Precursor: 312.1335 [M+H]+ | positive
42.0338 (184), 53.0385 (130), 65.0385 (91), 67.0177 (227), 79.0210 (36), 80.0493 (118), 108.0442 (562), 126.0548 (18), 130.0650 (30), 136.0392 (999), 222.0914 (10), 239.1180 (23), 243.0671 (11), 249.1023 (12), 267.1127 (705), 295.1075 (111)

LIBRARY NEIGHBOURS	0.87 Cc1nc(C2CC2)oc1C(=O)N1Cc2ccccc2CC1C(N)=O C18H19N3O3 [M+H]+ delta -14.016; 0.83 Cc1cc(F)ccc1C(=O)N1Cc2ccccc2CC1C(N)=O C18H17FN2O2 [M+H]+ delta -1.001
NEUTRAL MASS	311.1270
CANDIDATE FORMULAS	C17H17N3O3 (-2.5 ppm), C8H19FN7O3P (-2.8 ppm), C9H19ClFN7O2 (-3.4 ppm); 18 CHNOPSFCl formulas within 5 ppm
FORMULA	C17H17N3O3
FRAGMENTS	295.1075 C17H15N2O3+, 267.1127 C16H15N2O2+, 136.0392 C7H6NO2+, 108.0442 C6H6NO+, 80.0493 C5H6N+, 42.0338 C2H4N+
SMILES	Cc1cc(C(=O)N2Cc3ccccc3CC2C(N)=O)cc(=O)[nH]1
INSTRUMENT	Orbitrap ID-X, MSn scans merged into one pseudo-MS2
COLLISION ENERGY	NCE 15/20/40/60 merged
